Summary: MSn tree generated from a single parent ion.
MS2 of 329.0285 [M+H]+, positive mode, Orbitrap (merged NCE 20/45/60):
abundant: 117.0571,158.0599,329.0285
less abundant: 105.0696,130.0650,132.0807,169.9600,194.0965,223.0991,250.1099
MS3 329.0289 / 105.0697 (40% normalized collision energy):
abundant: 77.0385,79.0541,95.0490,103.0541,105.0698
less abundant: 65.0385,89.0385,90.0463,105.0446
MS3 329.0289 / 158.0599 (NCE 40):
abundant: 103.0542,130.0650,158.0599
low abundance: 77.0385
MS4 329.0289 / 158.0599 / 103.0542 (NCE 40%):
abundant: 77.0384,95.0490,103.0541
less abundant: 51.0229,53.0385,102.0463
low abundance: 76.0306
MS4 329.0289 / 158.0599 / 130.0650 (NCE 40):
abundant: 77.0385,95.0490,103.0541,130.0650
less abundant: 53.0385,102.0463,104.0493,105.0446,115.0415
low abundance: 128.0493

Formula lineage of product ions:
C16H14BrN2O+, minus C8H5BrN2O gives C8H9+
C16H14BrN2O+, minus C6H6BrN gives C10H8NO+, minus C2HNO gives C8H7+
C16H14BrN2O+, minus C6H6BrN gives C10H8NO+, minus CO gives C9H8N+
formula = C16H13BrN2O
smiles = Cc1ccc(C2C=NN(c3ccc(Br)cc3)C2=O)cc1
